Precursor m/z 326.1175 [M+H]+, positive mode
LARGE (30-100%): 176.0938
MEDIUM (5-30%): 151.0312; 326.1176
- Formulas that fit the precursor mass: C7H16F5N7S (-1.8 ppm), C17H16ClN5 (+2.5 ppm), C10H19N3O9 (-5.9 ppm), C13H22Cl2FN3O (-6.7 ppm), C11H15N7O5 (-10.0 ppm); 55 CHNOPSFCl formulas within 10 ppm
- Molecular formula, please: C17H16ClN5
- What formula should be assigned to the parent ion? C17H17ClN5+
- What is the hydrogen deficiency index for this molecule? 12
- Best-matching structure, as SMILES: Clc1ccc2c(c1)CCC2Nc1ncnc2c1ncn2C1CC1
- Identify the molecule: N-(5-chloro-2,3-dihydro-1H-inden-1-yl)-9-cyclopropyl-9H-purin-6-amine
- Instrument: Bruker timsTOF Pro 2
- Which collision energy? 20 eV
- Collision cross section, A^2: 177.8
